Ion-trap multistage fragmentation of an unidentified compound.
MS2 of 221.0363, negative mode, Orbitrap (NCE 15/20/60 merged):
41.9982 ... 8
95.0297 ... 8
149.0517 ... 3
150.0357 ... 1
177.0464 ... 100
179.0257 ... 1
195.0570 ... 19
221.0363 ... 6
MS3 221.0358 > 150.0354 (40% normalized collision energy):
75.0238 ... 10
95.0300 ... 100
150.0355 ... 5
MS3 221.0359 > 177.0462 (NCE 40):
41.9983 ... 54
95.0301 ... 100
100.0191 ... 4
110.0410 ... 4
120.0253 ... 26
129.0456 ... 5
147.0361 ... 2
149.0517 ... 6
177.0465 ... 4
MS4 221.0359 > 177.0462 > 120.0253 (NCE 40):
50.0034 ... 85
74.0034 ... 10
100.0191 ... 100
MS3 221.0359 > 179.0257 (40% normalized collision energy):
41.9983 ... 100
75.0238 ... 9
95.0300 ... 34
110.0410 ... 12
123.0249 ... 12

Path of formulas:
C10H6FN2O3- -(CO2)-> C9H6FN2O- -(C2H3NO)-> C7H3FN-
C10H6FN2O3- -(C2H2O)-> C8H4FN2O2-
In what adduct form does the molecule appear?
[M-H]-
Deduce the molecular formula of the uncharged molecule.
C10H7FN2O3
Structure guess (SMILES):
c1nc2ccc(F)cc2c(=O)n1CC(=O)O
